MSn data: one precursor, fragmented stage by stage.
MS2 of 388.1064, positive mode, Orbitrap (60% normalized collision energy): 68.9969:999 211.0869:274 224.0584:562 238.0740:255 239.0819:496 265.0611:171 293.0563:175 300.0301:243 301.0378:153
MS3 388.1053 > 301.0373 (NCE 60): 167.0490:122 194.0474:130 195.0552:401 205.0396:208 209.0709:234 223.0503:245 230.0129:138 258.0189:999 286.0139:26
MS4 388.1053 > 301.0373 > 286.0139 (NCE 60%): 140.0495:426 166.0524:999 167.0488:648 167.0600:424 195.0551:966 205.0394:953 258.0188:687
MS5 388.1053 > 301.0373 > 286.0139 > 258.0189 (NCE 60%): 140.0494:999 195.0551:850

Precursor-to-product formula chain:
C19H19ClN3O4+ -(C4H9NO)-> C15H10ClN2O3+ -(CH3)-> C14H7ClN2O3+ -(CO)-> C13H7ClN2O2+
ADDUCT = [M+H]+
FORMULA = C19H18ClN3O4
CLASS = Pyrazoles
SMILES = Clc1cc(-c2n[nH]c(C(=O)NCC)c2-c2ccc(OC)cc2)c(O)cc1O
